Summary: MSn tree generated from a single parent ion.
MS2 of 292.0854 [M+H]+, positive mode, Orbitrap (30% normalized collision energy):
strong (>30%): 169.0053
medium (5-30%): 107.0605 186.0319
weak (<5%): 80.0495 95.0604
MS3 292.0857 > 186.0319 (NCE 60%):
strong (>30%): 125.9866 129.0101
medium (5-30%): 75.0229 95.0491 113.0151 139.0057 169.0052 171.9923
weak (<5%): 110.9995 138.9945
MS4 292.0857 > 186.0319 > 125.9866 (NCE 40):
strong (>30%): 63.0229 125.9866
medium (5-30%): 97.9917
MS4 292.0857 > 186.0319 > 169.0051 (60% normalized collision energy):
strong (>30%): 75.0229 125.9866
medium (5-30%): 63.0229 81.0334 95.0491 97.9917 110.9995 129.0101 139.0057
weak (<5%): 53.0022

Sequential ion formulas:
C14H15ClN3O2+ -(C6H6N2)-> C8H9ClNO2+ -(C2H6NO)-> C6H3ClO+
C14H15ClN3O2+ -(C6H6N2)-> C8H9ClNO2+ -(H3N)-> C8H6ClO2+
Elemental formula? C14H14ClN3O2. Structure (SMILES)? C1c2[nH]cnc2CCN1C(=O)c1ccc(Cl)cc1OC. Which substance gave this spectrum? 5-(4-CHLORO-2-METHOXYBENZOYL)-4,5,6,7-TETRAHYDRO-1H-IMIDAZO[4,5-C]PYRIDINE.
